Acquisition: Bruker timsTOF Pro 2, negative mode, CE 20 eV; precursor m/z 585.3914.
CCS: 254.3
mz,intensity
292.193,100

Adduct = [2M-H]-
Formula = C17H27NO3
